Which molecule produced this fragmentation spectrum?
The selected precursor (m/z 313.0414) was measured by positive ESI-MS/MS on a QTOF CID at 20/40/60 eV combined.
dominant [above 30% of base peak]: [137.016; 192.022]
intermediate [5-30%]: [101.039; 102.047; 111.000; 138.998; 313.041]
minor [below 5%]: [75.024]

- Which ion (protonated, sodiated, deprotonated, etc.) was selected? [M+H]+
- Provide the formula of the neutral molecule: C13H13ClN2O3S
- Enter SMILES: O=S1(=O)CCCN1Cc1ncc(-c2cccc(Cl)c2)o1
